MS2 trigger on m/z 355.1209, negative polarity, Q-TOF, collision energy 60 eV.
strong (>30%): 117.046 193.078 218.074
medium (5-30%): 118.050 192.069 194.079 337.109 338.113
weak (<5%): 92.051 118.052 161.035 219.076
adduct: [M-H]-
formula: C21H16N4O2
groups: amide, benzene ring, imidazole
smiles: NC(=O)c1ccccc1NC(=O)c1ccc(-n2cnc3ccccc32)cc1
